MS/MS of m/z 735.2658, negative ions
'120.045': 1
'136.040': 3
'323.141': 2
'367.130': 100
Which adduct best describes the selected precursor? [2M-H]-. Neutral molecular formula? C20H20N2O5. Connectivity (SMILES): NC(=O)c1ccccc1OCc1cccc(C(=O)N2CCCC2C(=O)O)c1. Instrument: Bruker timsTOF Pro 2. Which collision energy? 40 eV. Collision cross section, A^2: 259.4.
